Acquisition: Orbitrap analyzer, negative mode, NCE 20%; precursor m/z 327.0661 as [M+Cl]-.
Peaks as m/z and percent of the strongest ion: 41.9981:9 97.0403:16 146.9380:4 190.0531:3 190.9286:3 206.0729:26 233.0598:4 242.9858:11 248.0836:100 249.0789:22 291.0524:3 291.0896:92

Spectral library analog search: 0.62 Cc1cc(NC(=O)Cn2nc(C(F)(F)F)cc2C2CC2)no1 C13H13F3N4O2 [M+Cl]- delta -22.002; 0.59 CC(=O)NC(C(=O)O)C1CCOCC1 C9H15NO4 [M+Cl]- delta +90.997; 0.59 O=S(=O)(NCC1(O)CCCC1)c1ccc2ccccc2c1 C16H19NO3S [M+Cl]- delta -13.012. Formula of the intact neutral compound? C13H13FN4O3. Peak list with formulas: 291.0896 C13H12FN4O3-; 249.0789 C11H10FN4O2-; 248.0836 C12H11FN3O2-; 97.0403 C4H5N2O-; 41.9981 CNO-. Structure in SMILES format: Cc1cc(NC(=O)CNc2ccc(F)c(C(N)=O)c2)no1.
